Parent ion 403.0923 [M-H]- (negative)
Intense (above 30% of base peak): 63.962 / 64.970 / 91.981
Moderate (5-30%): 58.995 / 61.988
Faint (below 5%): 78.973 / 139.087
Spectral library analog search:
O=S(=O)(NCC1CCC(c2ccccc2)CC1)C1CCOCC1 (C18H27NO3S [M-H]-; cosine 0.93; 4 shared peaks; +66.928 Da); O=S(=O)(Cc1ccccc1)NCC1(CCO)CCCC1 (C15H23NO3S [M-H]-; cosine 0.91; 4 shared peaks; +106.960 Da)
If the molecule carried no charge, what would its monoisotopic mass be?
404.0995
Formula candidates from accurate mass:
C17H25ClN2O3S2 (+0.2 ppm), C24H21O2PS (-1.0 ppm), C18H20F4N2S2 (-2.0 ppm); 108 CHNOPSFCl formulas within 5 ppm
Which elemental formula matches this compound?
C17H25ClN2O3S2
Tentative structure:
O=S(=O)(Cc1ccccc1Cl)NCC1(N2CCSCC2)CCOCC1
Instrument:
Orbitrap ID-X
Collision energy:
NCE 60
